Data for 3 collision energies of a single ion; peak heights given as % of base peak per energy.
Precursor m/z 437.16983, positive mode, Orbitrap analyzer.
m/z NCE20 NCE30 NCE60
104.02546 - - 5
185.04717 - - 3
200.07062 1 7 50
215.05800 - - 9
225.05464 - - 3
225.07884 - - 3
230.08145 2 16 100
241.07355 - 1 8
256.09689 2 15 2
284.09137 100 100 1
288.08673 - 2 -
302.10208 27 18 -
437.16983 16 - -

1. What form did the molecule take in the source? [M+H]+
2. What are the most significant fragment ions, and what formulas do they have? 284.09137 C16H14NO4+, 256.09689 C15H14NO3+
3. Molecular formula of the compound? C24H24N2O6
4. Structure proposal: COc1ccc(NC(=O)c2cccc(C(=O)Nc3ccc(OC)cc3OC)c2)c(OC)c1
